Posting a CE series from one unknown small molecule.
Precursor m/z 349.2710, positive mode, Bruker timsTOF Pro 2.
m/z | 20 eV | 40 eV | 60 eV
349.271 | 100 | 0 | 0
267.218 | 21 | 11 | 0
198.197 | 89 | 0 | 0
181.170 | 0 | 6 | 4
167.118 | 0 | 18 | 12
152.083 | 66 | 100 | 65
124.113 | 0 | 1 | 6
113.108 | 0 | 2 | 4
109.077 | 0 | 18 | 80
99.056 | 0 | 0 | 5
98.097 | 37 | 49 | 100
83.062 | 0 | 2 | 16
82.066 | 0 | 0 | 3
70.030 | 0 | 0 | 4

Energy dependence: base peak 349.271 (C18H33N6O+) at low CE -> 98.097 (C6H12N+) at high CE.
Q: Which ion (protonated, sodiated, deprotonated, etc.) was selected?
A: [M+H]+
Q: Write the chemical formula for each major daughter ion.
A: 267.218 C14H27N4O+, 198.197 C11H24N3+, 167.118 C9H15N2O+, 152.083 C7H10N3O+, 109.077 C6H9N2+, 98.097 C6H12N+, 83.062 C4H7N2+
Q: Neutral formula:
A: C18H32N6O
Q: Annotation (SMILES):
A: N1(C)CCN(CC2CCN(C(=O)NCCn3cc(C)cn3)CC2)CC1
